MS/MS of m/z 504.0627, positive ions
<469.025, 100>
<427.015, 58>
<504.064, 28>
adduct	[M+NH4]+
formula	C24H16Cl2O7
fragments	469.025 C24H15Cl2O6+; 427.015 C22H13Cl2O5+
class	Benzopyrans / 1-benzopyrans
smiles	CC(=O)Oc1cc2c(cc1Cl)C(c1ccccc1C(=O)O)c1cc(Cl)c(OC(C)=O)cc1O2
instrument	Orbitrap ID-X
collision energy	NCE 15
